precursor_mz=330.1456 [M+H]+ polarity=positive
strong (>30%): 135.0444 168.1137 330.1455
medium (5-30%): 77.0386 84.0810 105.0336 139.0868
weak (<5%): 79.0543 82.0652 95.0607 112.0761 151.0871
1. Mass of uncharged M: 329.1376
2. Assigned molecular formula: C17H19N3O4
3. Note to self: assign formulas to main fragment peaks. 168.1137 C8H14N3O+, 139.0868 C7H11N2O+, 135.0444 C8H7O2+, 105.0336 C7H5O+, 84.0810 C5H10N+, 82.0652 C5H8N+, 79.0543 C6H7+, 77.0386 C6H5+
4. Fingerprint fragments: 135.0444 = methylenedioxybenzyl or methoxybenzoyl; 84.0810 = tetrahydropyridinium (piperidine type); 77.0386 = phenyl
5. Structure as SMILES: Cc1noc(C2CCCN(C(=O)Cc3ccc4c(c3)OCO4)C2)n1
6. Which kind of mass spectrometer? Bruker timsTOF Pro 2
7. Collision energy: 20/40/60 eV combined
8. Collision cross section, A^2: 169.5
